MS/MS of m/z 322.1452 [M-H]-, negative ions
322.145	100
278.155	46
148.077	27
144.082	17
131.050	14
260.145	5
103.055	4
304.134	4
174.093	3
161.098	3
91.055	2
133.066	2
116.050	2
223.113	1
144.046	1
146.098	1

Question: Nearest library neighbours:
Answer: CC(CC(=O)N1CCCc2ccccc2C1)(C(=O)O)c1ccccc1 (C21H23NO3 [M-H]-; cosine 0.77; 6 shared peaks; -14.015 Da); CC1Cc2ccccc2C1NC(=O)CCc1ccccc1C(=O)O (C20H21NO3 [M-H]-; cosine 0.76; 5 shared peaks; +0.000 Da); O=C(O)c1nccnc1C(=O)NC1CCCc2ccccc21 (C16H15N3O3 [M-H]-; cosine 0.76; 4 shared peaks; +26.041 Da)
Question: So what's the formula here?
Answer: C20H21NO3
Question: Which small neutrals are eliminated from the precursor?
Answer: H2O (water) to 304.134, CO2 (carbon dioxide) to 278.155
Question: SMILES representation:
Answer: CCC1c2ccccc2CN1C(=O)CCc1ccccc1C(=O)O
Question: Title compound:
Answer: 2-[3-(1-ethyl-2,3-dihydro-1H-isoindol-2-yl)-3-oxopropyl]benzoic acid
Question: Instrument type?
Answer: Bruker timsTOF Pro 2
Question: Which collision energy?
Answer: stepped 20/40/60 eV
Question: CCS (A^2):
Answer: 254.2
